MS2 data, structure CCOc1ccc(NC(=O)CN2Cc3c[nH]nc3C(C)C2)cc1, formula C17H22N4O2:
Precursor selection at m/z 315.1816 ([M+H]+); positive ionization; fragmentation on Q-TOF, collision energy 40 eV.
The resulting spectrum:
high (>30%): m/z 121.076 [C7H9N2+] / 150.092 [C9H12NO+] / 150.103 [C8H12N3+]
mid (5-30%): m/z 81.045 [C4H5N2+] / 94.066 [C6H8N+] / 107.061 [C6H7N2+] / 109.076 [C6H9N2+] / 123.092 [C7H11N2+] / 138.101 [C7H12N3+]
low (<5%): m/z 80.050 [C5H6N+] / 95.062 [C5H7N2+]
Ion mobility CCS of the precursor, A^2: 184.4
